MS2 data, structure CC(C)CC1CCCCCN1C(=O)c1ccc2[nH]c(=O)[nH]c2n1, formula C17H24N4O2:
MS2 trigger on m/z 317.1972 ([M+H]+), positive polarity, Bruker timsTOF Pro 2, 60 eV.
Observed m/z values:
faint (0-5%): m/z 80.0137, 162.0303
moderate (5-30%): m/z 79.0296, 106.0406, 107.0245, 152.0460
intense (30-100%): m/z 134.0353
Collision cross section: 180.0
